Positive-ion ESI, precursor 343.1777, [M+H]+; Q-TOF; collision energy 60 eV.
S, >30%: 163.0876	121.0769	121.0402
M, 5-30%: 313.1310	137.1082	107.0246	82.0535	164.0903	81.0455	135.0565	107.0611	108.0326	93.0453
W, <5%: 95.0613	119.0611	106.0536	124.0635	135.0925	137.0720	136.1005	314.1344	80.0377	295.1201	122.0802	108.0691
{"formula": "C18H22N4O3", "smiles": "COc1cc(NC(=O)c2cnc3n2CCCCC3)ccc1NC(C)=O", "name": "N-(4-acetamido-3-methoxyphenyl)-5H,6H,7H,8H,9H-imidazo[1,2-a]azepine-3-carboxamide"}
